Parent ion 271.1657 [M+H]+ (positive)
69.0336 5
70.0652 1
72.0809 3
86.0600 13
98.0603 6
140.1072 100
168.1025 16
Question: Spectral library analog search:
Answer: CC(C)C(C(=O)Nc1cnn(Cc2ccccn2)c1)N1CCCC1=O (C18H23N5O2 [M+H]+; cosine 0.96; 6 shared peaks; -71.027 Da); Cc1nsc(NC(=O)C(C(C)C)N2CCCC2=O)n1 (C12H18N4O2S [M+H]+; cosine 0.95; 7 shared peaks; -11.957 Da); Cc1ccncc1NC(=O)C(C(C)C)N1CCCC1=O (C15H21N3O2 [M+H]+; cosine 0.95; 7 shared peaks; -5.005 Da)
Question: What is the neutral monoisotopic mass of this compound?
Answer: 270.1580
Question: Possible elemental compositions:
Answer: C13H22N2O4 (+1.7 ppm), C14H18N6 (-3.2 ppm), C7H23N6O3P (+5.5 ppm), C12H25F2O2P (+8.9 ppm); 13 CHNOPSFCl formulas within 10 ppm
Question: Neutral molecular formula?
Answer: C13H22N2O4
Question: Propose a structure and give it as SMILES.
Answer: CC(C)C(C(=O)N(C)CCC(=O)O)N1CCCC1=O
Question: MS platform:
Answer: Bruker timsTOF Pro 2
Question: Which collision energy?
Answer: stepped 20/40/60 eV
Question: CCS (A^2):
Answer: 156.4
